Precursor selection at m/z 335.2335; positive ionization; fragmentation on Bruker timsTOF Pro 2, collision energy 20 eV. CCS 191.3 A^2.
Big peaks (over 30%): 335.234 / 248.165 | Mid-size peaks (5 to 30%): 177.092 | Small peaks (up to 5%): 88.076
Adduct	[M+H]+
Neutral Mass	334.2256
Formula	C19H30N2O3
Smiles	O(Cc1ccc(C(=O)NCC(C)(C)N2CCOCC2)cc1)C(C)C
